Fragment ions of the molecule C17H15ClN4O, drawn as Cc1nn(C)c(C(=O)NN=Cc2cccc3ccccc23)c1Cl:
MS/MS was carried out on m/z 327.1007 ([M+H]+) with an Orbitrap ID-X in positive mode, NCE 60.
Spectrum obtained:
> 30 %	154.065 [C11H8N+] 155.060 131.037 [C5H8ClN2+] 145.065 157.016 [C6H6ClN2O+]
5–30 %	90.010 127.054 [C10H7+] 54.034 62.999 87.994
≤ 5 %	141.070 144.032 [C5H7ClN3+]
